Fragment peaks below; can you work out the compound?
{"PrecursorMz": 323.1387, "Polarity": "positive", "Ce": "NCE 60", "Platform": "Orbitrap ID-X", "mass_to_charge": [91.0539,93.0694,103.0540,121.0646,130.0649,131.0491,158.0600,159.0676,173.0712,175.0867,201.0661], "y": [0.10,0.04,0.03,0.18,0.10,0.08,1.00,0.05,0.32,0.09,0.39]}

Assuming [M+H]+, subtracting the adduct gives 323.1387 - 1.0073 = 322.1314 Da for the neutral.
Q: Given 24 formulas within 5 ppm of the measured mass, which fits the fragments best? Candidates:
C19H18N2O3 -1.0 ppm, 100%
C14H19ClN6O +1.7 ppm, 100%
C13H19N6O2P +2.2 ppm, 100%
Result: C19H18N2O3 (-1.0 ppm, RDBE 12). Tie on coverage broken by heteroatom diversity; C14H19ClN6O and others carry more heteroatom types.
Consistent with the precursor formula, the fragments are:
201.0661 C11H9N2O2+, loss of C8H10O
173.0712 C10H9N2O+, loss of C9H10O2
158.0600 C10H8NO+, loss of C9H11NO2
130.0649 C9H8N+, loss of C10H11NO3
121.0646 C8H9O+, loss of C11H10N2O2
Assigned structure COc1ccccc1CC(=O)NCc1ccc(-c2ccco2)nc1; molecular formula C19H18N2O3.
